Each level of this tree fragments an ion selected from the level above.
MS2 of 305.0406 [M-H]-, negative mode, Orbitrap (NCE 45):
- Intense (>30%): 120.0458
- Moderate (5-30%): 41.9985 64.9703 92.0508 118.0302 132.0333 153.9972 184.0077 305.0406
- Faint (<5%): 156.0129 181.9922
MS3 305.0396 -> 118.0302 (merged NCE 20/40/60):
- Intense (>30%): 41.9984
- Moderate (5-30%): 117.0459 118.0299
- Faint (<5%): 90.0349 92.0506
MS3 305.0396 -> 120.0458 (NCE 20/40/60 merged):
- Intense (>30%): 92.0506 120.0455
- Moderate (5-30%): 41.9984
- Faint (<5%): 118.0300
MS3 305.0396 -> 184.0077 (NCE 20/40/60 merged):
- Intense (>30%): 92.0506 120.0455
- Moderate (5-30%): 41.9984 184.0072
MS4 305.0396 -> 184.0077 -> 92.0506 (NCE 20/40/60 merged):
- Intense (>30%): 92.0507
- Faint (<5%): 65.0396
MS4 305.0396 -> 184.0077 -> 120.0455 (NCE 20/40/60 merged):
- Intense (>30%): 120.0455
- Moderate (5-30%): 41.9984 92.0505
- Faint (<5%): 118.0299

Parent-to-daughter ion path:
C14H10FN2O3S- -(C7H6FNO2S)-> C7H4NO-
C14H10FN2O3S- -(C7H4FNO2S)-> C7H6NO-
C14H10FN2O3S- -(C7H4FN)-> C7H6NO3S- -(CO3S)-> C6H6N-
C14H10FN2O3S- -(C7H4FN)-> C7H6NO3S- -(O2S)-> C7H6NO-
Question: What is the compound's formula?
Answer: C14H11FN2O3S
Question: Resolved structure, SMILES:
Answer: O=C1Nc2ccccc2S(=O)(=O)N1Cc1ccc(F)cc1
Question: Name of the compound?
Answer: 2-[(4-fluorophenyl)methyl]-3,4-dihydro-2H-1lambda6,2,4-benzothiadiazine-1,1,3-trione
